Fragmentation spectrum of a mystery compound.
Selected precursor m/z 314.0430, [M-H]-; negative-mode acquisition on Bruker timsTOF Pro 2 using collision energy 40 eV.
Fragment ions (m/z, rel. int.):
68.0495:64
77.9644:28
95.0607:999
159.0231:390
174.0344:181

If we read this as [M-H]-, the neutral should be 314.0430 + 1.0073 = 315.0503 Da.
For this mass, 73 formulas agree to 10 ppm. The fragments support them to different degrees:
C9H12F3N3O4S +0.7 ppm, 100%
C12H14FN3O2S2 -2.8 ppm, 100%
C12H11F2N3O3S +4.3 ppm, 100%
Coverage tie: C9H12F3N3O4S and C12H14FN3O2S2. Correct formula C9H12F3N3O4S, mass error +0.7 ppm, RDBE 4.
The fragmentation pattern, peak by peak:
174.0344 C5H8N3O2S-, loss of C4H3F3O2
159.0231 C5H7N2O2S-, loss of C4H4F3NO2
95.0607 C5H7N2-, loss of C4H4F3NO4S
Substructure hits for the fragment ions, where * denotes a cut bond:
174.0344 *NS(=O)(=O)c1c(C)cnn1C
159.0231 *S(=O)(=O)c1c(C)cnn1C
95.0607 *c1c(C)cnn1C
Final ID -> Cc1cnn(C)c1S(=O)(=O)NC(CC(F)(F)F)C(=O)O | C9H12F3N3O4S
